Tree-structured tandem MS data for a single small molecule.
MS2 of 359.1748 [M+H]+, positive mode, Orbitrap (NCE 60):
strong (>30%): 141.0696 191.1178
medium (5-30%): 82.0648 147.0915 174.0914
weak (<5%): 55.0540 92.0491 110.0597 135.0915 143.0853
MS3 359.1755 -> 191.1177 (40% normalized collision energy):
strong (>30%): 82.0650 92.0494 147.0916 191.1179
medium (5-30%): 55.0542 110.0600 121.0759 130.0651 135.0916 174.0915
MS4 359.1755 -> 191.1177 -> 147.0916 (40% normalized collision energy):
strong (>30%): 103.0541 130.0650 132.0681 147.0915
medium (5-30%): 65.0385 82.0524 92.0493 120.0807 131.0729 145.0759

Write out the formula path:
C23H23N2O2+ -(C12H8O)-> C11H15N2O+ -(C2H4O)-> C9H11N2+
formula: C23H22N2O2
smiles: O=C(Cc1cccc2ccccc12)Nc1cccc(N2CCCCC2=O)c1
